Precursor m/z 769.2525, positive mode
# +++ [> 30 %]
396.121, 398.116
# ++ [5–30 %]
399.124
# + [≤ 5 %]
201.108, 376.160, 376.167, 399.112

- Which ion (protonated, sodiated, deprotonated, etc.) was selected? [2M+Na]+
- Assigned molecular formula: C18H20ClN5O2
- What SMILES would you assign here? C1CC(NC(=O)CNC(=O)c2ccccc2Cl)CN(c2ncccn2)C1
- Instrument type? Bruker timsTOF Pro 2
- Which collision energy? 60 eV
- CCS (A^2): 261.5
